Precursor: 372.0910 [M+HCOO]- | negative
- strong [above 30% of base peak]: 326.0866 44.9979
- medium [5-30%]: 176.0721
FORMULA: C18H17NO3S
FRAGMENTS: 326.0866 C18H16NO3S-; 176.0721 C10H10NO2-
GROUPS: amide; alcohol; benzene ring; furan; thiophene
SMILES: c1cc(C(O)CNC(=O)c2ccccc2C)oc1-c1ccsc1
INSTRUMENT: Orbitrap ID-X
COLLISION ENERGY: NCE 15%
